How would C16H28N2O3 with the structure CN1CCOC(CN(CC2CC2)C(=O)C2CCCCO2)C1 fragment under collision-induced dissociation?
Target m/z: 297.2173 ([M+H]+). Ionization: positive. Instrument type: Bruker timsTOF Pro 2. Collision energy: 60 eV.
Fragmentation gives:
85.0651 100
114.0923 76
67.0546 45
70.0657 27
112.0762 27
86.0970 26
88.0757 24
72.0809 19
96.0811 16
92.0505 15
100.0765 12
82.0655 12
84.0810 10
65.0397 6
81.0577 5
102.0918 5
